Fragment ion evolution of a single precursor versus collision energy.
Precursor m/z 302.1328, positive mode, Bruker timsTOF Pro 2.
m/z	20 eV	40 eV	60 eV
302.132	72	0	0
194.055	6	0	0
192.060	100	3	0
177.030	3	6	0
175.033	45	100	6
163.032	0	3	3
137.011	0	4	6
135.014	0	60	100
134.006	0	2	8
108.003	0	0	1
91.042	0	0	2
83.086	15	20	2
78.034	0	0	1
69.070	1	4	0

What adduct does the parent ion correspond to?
[M+H]+
What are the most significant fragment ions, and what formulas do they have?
192.060 C9H10N3S+, 175.033 C9H7N2S+, 83.086 C6H11+
Neutral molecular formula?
C16H19N3OS
Give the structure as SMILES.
C=C(C)CC(C)C(=O)NCc1nc(-c2ccccn2)cs1
